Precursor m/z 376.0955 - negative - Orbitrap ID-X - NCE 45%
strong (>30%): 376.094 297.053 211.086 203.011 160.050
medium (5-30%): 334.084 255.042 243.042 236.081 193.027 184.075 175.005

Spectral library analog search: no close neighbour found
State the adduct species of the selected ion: [M-H]-
Neutral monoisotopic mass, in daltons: 377.1043
Possible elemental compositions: C21H11N7O (+0.7 ppm), C12H19F4N3O4S (-1.2 ppm), C19H21FNO2PS (+3.5 ppm), C20H16ClN5O (-4.1 ppm); 64 CHNOPSFCl formulas within 5 ppm
Which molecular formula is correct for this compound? C20H16ClN5O
Best-matching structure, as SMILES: O=C1CCCC2=C1C(c1ccccc1Cl)N1NC(c3ccncc3)=NC1=N2
